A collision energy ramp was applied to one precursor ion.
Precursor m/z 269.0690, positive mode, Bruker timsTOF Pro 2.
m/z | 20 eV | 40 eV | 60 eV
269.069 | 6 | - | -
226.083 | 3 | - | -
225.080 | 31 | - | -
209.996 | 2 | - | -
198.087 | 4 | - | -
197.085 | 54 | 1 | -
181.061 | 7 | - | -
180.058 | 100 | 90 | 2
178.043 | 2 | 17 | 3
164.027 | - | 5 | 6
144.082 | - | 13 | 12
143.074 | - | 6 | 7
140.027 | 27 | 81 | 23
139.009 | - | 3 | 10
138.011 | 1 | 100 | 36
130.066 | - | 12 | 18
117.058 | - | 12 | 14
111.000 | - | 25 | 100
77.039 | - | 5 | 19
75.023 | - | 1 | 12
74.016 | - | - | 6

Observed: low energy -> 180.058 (C10H11ClN+) base peak; high energy -> 111.000 (C6H4Cl+) base peak.
adduct	[M+H]+
formula	C12H13ClN2O3
smiles	O=C(O)C(=O)NC1CCN(c2ccccc2Cl)C1
name	{[1-(2-chlorophenyl)pyrrolidin-3-yl]carbamoyl}formic acid
